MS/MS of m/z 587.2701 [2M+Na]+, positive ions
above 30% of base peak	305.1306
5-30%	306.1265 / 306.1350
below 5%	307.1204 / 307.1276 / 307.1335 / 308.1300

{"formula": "C14H22N2O2S", "precursor_ion": "C28H44N4NaO4S2+", "rdbe": "5", "instrument": "Bruker timsTOF Pro 2", "collision_energy": "20 eV", "ccs": "229.1"}
